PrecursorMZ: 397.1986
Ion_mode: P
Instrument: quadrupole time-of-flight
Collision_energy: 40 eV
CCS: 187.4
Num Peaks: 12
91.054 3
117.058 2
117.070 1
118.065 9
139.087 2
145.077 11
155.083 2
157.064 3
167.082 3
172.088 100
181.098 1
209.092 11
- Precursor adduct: [M+H]+
- What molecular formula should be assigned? C20H24N6O3
- Suggested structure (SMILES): CC(NC(=O)CCN1C(=O)NC2(CCCC2)C1=O)c1ccc(-n2cncn2)cc1
- Which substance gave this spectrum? 3-{2,4-dioxo-1,3-diazaspiro[4.4]nonan-3-yl}-N-{1-[4-(1H-1,2,4-triazol-1-yl)phenyl]ethyl}propanamide
